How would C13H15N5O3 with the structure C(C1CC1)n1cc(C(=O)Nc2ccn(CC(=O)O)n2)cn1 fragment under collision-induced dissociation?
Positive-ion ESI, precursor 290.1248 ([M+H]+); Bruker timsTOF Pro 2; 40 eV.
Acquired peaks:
69.0453(2) = C3H5N2+;
81.0454(10) = C4H5N2+;
95.0245(100) = C4H3N2O+;
96.0560(8) = C4H6N3+;
122.0358(30) = C5H4N3O+;
123.0927(2) = C7H11N2+;
142.0618(3) = C5H8N3O2+;
149.0717(72) = C8H9N2O+;
150.1028(2);
190.0735(2) = C8H8N5O+;
218.0683(82) = C9H8N5O2+;
230.0678(7) = C10H8N5O2+;
272.1141(13) = C13H14N5O2+
CCS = 173.3
